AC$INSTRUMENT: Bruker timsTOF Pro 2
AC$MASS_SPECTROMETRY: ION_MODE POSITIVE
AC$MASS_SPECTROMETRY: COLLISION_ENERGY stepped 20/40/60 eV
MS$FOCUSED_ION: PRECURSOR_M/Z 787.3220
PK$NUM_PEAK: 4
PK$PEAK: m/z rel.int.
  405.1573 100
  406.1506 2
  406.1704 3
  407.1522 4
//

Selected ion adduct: [2M+Na]+. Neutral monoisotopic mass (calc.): 382.1675. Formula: C17H26N4O4S.
